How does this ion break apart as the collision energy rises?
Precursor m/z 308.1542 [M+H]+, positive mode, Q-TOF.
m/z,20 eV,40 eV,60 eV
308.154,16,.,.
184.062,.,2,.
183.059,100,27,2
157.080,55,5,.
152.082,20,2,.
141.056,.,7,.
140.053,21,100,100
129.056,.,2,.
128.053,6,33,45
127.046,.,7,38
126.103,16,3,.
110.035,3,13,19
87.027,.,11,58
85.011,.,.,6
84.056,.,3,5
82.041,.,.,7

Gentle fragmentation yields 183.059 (C8H11N2OS+) as the main ion, while stronger fragmentation makes 140.053 (C7H10NS+) the main ion.
Question: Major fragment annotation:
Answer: 183.059 C8H11N2OS+; 157.080 C7H13N2S+; 152.082 C7H10N3O+; 140.053 C7H10NS+; 128.053 C6H10NS+; 127.046 C6H9NS+; 126.103 C6H12N3+; 110.035 C4H4N3O+
Question: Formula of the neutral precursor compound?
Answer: C14H21N5OS
Question: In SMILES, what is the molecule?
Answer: Cc1nc(CCNC(=O)Nc2cnn(C(C)C)c2)sc1C
